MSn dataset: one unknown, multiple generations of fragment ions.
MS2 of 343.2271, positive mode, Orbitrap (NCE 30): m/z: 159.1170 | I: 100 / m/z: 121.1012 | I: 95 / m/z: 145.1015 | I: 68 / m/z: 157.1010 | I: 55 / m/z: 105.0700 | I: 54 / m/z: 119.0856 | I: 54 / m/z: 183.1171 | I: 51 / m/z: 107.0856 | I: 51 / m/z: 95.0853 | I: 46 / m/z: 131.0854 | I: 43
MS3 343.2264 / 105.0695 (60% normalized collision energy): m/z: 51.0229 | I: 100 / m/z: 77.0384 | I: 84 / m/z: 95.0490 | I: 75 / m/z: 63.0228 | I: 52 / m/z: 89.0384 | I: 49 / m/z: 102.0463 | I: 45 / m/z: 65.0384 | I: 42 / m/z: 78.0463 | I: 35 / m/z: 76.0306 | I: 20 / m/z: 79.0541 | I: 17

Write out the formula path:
C22H31O3+, minus C14H22O3 gives C8H9+
Question: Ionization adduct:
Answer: [M+H-H2O]+
Question: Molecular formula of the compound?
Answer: C22H32O4
Question: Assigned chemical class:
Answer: Fatty Acyls / Eicosanoids
Question: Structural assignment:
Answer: CC#CCC(C)C(O)C=CC1C(O)CC2CC(=CCCCC(=O)O)CC21
Question: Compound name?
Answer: Iloprost
